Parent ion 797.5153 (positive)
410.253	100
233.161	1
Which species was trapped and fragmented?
[2M+Na]+
What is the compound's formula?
C21H33N5O2
Which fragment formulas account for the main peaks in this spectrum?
410.253 C21H33N5NaO2+
MS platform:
Bruker timsTOF Pro 2
Collision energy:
stepped 20/40/60 eV
Collision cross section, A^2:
270.1
